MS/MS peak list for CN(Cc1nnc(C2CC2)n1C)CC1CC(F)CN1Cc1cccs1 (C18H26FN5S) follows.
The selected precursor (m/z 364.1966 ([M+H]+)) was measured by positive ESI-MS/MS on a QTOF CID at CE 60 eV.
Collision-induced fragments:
high [30-100%]	97.0112 [C5H5S+]
mid [5-30%]	102.0719 [C5H9FN+]
low [0-5%]	139.0454; 143.0983 [C7H12FN2+]; 154.0693 [C8H12NS+]
